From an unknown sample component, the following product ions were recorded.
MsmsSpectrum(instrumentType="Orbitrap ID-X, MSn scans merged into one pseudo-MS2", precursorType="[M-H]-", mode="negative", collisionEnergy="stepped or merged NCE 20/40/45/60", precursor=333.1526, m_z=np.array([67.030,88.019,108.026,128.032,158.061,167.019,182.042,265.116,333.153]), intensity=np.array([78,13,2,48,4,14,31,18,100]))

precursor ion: C17H19F2N4O-
formula: C17H20F2N4O
smiles: CC(C(=O)Nc1ccc(F)c(F)c1)N1CCCC(n2cccn2)C1
